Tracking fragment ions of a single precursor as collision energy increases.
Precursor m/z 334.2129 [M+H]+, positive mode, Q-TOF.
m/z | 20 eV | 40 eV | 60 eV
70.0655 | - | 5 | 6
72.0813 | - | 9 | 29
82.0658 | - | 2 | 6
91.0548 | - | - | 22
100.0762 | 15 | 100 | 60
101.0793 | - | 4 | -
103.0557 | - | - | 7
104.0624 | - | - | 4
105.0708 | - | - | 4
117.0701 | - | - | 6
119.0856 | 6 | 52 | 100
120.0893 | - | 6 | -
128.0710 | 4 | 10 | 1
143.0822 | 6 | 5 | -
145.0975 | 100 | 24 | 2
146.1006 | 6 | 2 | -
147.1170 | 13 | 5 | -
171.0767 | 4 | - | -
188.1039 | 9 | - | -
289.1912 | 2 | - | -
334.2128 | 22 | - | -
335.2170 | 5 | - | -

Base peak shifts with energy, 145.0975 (C6H13N2O2+) first, then 119.0856 (C9H11+) at the top of the ramp.
Annotate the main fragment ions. 147.1170 C11H15+, 145.0975 C6H13N2O2+, 119.0856 C9H11+, 100.0762 C5H10NO+, 91.0548 C7H7+, 72.0813 C4H10N+
Which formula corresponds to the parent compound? C18H27N3O3
What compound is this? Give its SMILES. Cc1cc(C)cc(CC(C)NC(=O)N2CC(C)OC(C(N)=O)C2)c1
